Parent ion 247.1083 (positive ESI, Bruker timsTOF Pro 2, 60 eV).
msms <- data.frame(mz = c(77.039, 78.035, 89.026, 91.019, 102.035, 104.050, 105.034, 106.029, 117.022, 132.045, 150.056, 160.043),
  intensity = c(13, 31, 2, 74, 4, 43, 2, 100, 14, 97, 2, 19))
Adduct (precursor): [M+H]+
Enter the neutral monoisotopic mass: 246.1004
Single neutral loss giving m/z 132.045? C5H9NO2
Substructure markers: 105.034 = benzoyl; 77.039 = phenyl
What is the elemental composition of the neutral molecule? C13H14N2O3
Total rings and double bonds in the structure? 8
Which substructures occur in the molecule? amide, alcohol, benzene ring
What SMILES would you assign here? Cc1nc2c(C(=O)N3CC(C)(O)C3)cccc2o1
What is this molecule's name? 3-methyl-1-(2-methyl-1,3-benzoxazole-4-carbonyl)azetidin-3-ol
